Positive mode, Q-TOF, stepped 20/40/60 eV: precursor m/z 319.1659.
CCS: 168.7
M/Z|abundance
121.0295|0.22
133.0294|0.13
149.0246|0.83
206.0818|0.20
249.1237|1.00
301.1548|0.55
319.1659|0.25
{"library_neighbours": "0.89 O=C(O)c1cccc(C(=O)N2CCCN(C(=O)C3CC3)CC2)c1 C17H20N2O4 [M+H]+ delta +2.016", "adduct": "[M+H]+", "candidate_formulas": "C12H25F3N2O2S (-0.8 ppm), C17H22N2O4 (+2.1 ppm), C14H26ClF3O2 (+4.0 ppm), C17H25ClF2O (+7.6 ppm); 33 CHNOPSFCl formulas within 10 ppm", "formula": "C17H22N2O4", "fragments": "301.1548 C17H21N2O3+; 249.1237 C13H17N2O3+; 206.0818 C11H12NO3+; 149.0246 C8H5O3+; 121.0295 C7H5O2+", "smiles": "CC(C)C(=O)N1CCCN(C(=O)c2cccc(C(=O)O)c2)CC1"}
